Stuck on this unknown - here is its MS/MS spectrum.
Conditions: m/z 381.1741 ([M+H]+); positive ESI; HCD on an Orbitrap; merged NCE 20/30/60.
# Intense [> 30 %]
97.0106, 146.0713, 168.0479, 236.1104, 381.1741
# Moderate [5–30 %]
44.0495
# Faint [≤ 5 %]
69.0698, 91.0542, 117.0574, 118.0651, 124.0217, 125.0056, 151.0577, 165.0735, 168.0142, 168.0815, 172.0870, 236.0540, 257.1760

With [M+H]+ as the ion type, we get M = 381.1741 - 1.0073 = 380.1668.
45 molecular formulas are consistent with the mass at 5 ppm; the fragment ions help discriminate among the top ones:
C13H20N10O4 -0.2 ppm, 80%
C11H22F2N10OS +0.4 ppm, 100%
C21H24N4OS -0.7 ppm, 100%
C13H26ClFN8S -1.4 ppm, 86%
C18H25FN4O2S -3.7 ppm, 100%
Rather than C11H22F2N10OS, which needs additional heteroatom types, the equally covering C21H24N4OS is selected (-0.7 ppm, RDBE 12).
Taking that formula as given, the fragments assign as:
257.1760 C15H21N4+, loss of C6H4OS
236.1104 C13H18NOS+, loss of C8H7N3
168.0479 C8H10NOS+, loss of C13H15N3
146.0713 C8H8N3+, loss of C13H17NOS
97.0106 C5H5S+, loss of C16H20N4O
69.0698 C5H9+, loss of C16H16N4OS
Assign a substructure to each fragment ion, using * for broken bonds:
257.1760 *N(CCn1ccc(-c2ccncc2)n1)C1CCCC1
236.1104 *CCN(C(=O)Cc1cccs1)C1CCCC1
168.0479 *CCN(*)C(=O)Cc1cccs1
146.0713 *n1ccc(-c2ccncc2)n1
ID: C(C(=O)N(CCn1ccc(-c2ccncc2)n1)C1CCCC1)c1cccs1  FORMULA: C21H24N4OS
